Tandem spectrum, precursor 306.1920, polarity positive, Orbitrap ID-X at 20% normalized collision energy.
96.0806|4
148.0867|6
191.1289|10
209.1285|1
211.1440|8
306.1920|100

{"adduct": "[M+H]+", "candidate_formulas": "C15H31NOS2 (+0.1 ppm), C10H24ClN9 (+1.3 ppm), C15H23N5O2 (-1.5 ppm), C10H23F4N5O (+2.8 ppm), C14H27NO6 (+2.9 ppm)", "formula": "C15H23N5O2", "fragments": "211.1440 C11H19N2O2+, 191.1289 C10H15N4+, 148.0867 C8H10N3+, 96.0806 C6H10N+", "groups": "amide, tertiary amine, piperidine, morpholine, pyrimidine", "smiles": "O=C(CN1CCC(Nc2ccncn2)CC1)N1CCOCC1"}
